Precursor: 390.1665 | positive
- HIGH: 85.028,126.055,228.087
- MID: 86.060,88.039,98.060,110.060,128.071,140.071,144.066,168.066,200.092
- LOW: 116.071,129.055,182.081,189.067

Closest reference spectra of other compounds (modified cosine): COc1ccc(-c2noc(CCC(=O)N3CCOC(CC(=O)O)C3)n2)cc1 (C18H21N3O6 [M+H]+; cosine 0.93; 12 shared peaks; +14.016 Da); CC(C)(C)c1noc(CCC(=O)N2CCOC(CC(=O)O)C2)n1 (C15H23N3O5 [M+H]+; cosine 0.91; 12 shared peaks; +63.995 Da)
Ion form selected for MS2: [M+H]+
Formula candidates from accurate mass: C19H23N3O6 (+1.4 ppm), C13H24FN9S2 (+3.1 ppm), C13H24N7O5P (+4.0 ppm), C14H23F4N3O5 (+4.7 ppm), C15H25FN5O4P (-9.2 ppm); 100 CHNOPSFCl formulas within 10 ppm
Chemical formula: C19H23N3O6
Which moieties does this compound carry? carboxylic acid, amide, benzene ring, morpholine
Structure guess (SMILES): CCOc1ccc(-c2noc(CCC(=O)N3CCOC(CC(=O)O)C3)n2)cc1
MS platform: Bruker timsTOF Pro 2
Energy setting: 40 eV
CCS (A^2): 199.3
